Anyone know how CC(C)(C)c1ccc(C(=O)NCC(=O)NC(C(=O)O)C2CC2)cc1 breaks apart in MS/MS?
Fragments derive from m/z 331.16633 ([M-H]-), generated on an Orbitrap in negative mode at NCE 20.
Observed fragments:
331.16639:100 | 287.17656:39 | 216.10280:12 | 114.05590:17
